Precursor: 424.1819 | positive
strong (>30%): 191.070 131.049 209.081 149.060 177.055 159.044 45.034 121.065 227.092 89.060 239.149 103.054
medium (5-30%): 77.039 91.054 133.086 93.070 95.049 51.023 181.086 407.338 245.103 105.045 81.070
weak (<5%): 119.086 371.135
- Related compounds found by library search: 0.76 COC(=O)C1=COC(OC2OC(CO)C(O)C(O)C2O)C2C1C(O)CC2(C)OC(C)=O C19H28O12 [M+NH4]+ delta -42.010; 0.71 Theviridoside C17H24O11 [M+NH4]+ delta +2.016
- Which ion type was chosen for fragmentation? [M+NH4]+
- State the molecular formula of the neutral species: C17H26O11
- Chemotaxonomic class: Terpene glycosides
- State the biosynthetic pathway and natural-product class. Terpenoids > Monoterpenoids > Iridoids monoterpenoids
- Which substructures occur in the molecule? ester; alcohol; methoxy; glycoside
- Inferred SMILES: COC(=O)C1=COC(OC2OC(CO)C(O)C(O)C2O)C2C1C(O)CC2(C)O
- What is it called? Shanzhiside methyl ester
- Instrument: Orbitrap ID-X, MSn scans merged into one pseudo-MS2
- Collision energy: stepped or merged NCE 15/20/40/60
